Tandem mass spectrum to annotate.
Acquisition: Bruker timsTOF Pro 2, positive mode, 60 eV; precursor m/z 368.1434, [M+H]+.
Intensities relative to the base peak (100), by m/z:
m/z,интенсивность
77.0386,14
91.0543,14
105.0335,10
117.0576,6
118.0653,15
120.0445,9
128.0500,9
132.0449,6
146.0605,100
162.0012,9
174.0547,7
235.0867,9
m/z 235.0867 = C15H11N2O+
Which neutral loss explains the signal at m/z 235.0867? C5H11NOS
Write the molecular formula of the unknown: C20H21N3O2S
Identify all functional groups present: amide, thioether, benzene ring, pyrimidine
Annotated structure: Cc1ccc(-n2c(SC(C)C(=O)N(C)C)nc3ccccc3c2=O)cc1
